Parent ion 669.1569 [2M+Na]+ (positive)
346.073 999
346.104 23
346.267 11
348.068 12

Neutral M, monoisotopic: 323.0837. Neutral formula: C15H15ClFN3O2. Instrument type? Bruker timsTOF Pro 2. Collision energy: 40 eV. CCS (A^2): 238.5.
